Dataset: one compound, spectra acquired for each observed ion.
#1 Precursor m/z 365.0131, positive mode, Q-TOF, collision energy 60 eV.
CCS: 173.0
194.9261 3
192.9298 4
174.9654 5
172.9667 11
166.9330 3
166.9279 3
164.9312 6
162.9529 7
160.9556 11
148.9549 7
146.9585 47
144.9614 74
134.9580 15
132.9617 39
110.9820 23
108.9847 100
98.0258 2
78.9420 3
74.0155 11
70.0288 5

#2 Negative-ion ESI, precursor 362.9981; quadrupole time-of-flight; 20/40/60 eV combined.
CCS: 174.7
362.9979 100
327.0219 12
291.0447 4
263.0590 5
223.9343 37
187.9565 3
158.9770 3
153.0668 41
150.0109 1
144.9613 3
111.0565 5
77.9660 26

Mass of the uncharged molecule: 364.0058 from 365.0131 as [M+H]+, 364.0054 from 362.9981 as [M-H]-.
Q: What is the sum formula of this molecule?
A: C13H14Cl2N2O4S
Q: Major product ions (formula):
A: from the [M+H]+ precursor, 164.9312 C5H3Cl2S+; 144.9614 C6H3Cl2+; 108.9847 C6H2Cl+; 74.0155 C6H2+; 70.0288 C3H4NO+
Q: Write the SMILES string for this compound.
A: CC(C)N1C(=O)CC(NS(=O)(=O)c2c(Cl)cccc2Cl)C1=O
Q: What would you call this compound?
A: 2,6-dichloro-N-[2,5-dioxo-1-(propan-2-yl)pyrrolidin-3-yl]benzene-1-sulfonamide
